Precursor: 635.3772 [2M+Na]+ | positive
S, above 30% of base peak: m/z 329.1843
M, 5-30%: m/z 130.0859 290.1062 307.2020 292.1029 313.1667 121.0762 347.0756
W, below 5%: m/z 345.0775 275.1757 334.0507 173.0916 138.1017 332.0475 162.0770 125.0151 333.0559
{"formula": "C17H26N2O3", "precursor_ion": "C34H52N4NaO6+", "smiles": "COCc1ccccc1CNC(=O)N1CC(C)OC(C)(C)C1", "name": "N-{[2-(methoxymethyl)phenyl]methyl}-2,2,6-trimethylmorpholine-4-carboxamide", "instrument": "Bruker timsTOF Pro 2", "collision_energy": "stepped 20/40/60 eV", "ccs": "241.2"}
